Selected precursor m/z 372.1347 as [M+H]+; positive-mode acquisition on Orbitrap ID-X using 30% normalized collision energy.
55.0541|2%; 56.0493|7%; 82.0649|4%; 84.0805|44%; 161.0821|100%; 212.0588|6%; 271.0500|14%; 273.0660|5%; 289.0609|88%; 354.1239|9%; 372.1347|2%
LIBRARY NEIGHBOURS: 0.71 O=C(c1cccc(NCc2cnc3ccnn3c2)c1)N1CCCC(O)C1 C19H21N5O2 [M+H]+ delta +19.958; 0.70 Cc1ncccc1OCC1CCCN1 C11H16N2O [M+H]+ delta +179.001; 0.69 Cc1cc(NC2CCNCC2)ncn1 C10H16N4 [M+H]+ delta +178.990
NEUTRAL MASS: 371.1261
CANDIDATE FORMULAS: C11H19F6N3O4 (-1.5 ppm), C14H27ClFN3OS2 (+1.7 ppm), C20H19F2N3S (+1.7 ppm), C17H18ClN7O (+3.5 ppm), C13H23ClFN3O6 (+4.0 ppm); 49 CHNOPSFCl formulas within 5 ppm
FORMULA: C17H18ClN7O
FRAGMENTS: 289.0609 C12H10ClN6O+; 161.0821 C8H9N4+; 84.0805 C5H10N+
DIAGNOSTIC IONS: 84.0805 = tetrahydropyridinium (piperidine type)
SMILES: O=C(Nc1cn[nH]c1-c1ccccn1)c1nn(C2CCNCC2)cc1Cl
